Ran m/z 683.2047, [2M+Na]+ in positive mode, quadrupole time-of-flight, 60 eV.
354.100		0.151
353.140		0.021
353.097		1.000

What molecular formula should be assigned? C14H22N2O3S2
Which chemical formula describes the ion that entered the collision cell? C28H44N4NaO6S4+
